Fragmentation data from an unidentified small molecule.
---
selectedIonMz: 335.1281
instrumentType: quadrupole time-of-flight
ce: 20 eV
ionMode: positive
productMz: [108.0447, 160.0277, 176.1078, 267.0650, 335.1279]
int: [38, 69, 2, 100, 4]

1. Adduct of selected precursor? [M+H]+
2. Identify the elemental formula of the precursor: C16H20ClN4O2+
3. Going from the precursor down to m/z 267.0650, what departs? C5H8
4. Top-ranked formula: C16H19ClN4O2
5. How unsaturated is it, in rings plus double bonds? 9
6. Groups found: pyridine; aryl chloride
7. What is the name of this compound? 4-chloro-5-({[6-(cyclopentyloxy)pyridin-3-yl]methyl}amino)-2-methyl-2,3-dihydropyridazin-3-one
8. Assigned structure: Cn1ncc(NCc2ccc(OC3CCCC3)nc2)c(Cl)c1=O
